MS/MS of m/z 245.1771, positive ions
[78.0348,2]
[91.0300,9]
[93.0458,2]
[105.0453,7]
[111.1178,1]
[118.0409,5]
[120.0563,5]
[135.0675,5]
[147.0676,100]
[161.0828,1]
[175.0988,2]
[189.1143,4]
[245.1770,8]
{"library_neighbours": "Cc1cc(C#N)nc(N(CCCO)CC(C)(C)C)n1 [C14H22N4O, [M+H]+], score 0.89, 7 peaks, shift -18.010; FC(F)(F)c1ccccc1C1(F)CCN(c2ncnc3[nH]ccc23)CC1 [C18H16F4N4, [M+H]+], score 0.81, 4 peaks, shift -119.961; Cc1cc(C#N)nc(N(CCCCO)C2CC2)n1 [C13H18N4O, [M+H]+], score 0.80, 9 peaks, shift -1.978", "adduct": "[M+H]+", "formula": "C14H20N4", "groups": "nitrile, pyrimidine", "smiles": "Cc1cc(C#N)nc(N2CC(C)(C)C2C(C)C)n1", "name": "2-[3,3-dimethyl-2-(propan-2-yl)azetidin-1-yl]-6-methylpyrimidine-4-carbonitrile", "instrument": "Bruker timsTOF Pro 2", "collision_energy": "20/40/60 eV combined"}
